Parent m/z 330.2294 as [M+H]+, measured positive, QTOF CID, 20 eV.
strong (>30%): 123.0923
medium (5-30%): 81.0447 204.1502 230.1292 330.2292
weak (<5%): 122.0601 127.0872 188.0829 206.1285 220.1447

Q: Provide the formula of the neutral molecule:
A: C18H27N5O
Q: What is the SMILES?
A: CC(C)n1cc(CN2CCCN(C(=O)c3cccn3C)CC2)cn1
